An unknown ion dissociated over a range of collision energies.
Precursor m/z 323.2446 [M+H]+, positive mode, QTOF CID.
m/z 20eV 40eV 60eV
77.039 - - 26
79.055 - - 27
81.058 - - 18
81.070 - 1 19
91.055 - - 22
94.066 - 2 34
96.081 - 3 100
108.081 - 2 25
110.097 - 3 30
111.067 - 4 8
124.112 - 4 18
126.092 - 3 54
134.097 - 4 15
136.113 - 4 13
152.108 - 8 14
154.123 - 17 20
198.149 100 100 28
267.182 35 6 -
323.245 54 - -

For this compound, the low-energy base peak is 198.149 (C11H20NO2+) and the high-energy base peak is 96.081 (C6H10N+).
1. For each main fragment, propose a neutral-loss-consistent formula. 267.182 C13H23N4O2+; 198.149 C11H20NO2+; 154.123 C9H16NO+; 152.108 C9H14NO+; 136.113 C9H14N+; 134.097 C9H12N+; 126.092 C7H12NO+; 124.112 C8H14N+
2. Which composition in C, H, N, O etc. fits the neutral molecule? C17H30N4O2
3. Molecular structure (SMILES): CCOC1CC(O)C12CCN(Cc1ncnn1C(C)(C)C)CC2
4. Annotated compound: 7-[(1-tert-butyl-1H-1,2,4-triazol-5-yl)methyl]-3-ethoxy-7-azaspiro[3.5]nonan-1-ol
